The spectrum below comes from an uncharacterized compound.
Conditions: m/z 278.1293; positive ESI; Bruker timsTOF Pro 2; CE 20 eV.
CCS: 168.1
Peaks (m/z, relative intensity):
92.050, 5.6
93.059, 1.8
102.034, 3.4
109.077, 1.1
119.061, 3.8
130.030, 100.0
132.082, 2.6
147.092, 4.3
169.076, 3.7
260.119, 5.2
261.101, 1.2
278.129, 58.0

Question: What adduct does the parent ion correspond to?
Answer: [M+H]+
Question: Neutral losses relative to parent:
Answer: H2O (water) to 260.119
Question: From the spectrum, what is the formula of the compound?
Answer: C17H15N3O
Question: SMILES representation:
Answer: N#Cc1cccc(C(=O)N(Cc2ccccn2)C2CC2)c1
Question: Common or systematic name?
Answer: 3-cyano-N-cyclopropyl-N-[(pyridin-2-yl)methyl]benzamide
